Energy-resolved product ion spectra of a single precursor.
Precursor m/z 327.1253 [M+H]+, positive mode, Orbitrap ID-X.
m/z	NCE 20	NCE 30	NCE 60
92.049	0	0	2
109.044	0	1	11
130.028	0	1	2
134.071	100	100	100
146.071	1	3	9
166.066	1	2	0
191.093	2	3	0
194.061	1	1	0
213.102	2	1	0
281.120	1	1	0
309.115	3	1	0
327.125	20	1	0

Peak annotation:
134.071 C7H8N3+, 109.044 C7H6F+
Which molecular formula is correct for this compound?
C17H15FN4O2
Annotation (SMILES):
O=C(Cc1ccccc1F)NCC(=O)Nc1nc2ccccc2[nH]1
Can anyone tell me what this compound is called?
N-{[(1H-1,3-BENZODIAZOL-2-YL)CARBAMOYL]METHYL}-2-(2-FLUOROPHENYL)ACETAMIDE
